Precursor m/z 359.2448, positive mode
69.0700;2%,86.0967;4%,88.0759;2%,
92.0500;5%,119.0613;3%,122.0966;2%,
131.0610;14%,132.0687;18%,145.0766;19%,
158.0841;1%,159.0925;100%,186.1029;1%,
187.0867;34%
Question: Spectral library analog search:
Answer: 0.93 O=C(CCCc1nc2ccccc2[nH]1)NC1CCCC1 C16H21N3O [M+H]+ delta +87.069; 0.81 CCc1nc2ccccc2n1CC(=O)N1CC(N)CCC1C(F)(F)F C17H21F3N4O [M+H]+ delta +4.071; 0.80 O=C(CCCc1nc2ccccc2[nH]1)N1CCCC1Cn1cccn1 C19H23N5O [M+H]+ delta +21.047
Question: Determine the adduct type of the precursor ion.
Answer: [M+H]+
Question: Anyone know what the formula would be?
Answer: C20H30N4O2
Question: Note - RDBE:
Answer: 8
Question: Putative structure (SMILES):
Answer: CCC(C)(CNC(=O)CCCc1nc2ccccc2[nH]1)N1CCOCC1
Question: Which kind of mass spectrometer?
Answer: Bruker timsTOF Pro 2
Question: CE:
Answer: 60 eV
Question: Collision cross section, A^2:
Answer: 187.5
